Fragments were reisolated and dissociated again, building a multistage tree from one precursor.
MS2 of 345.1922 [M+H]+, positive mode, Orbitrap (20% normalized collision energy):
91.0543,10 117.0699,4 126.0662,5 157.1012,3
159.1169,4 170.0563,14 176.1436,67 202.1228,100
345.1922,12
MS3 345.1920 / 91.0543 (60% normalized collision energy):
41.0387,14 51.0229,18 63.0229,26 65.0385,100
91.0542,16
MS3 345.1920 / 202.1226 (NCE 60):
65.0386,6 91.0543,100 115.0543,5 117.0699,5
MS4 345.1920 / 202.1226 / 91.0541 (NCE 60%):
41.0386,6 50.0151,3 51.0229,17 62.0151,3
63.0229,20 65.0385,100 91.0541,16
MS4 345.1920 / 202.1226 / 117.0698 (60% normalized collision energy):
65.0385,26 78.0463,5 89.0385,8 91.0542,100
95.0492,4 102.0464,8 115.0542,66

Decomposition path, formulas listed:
C18H25N4O3+, minus C11H18N4O3 gives C7H7+
C18H25N4O3+, minus C5H9N3O2 gives C13H16NO+, minus C6H9NO gives C7H7+
C18H25N4O3+, minus C5H9N3O2 gives C13H16NO+, minus C4H7NO gives C9H9+
{"formula": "C18H24N4O3", "smiles": "C1(=O)CNC(=O)N1CCNC(=O)N1CCC(Cc2ccccc2)CC1", "name": "4-benzyl-N-[2-(2,5-dioxoimidazolidin-1-yl)ethyl]piperidine-1-carboxamide"}
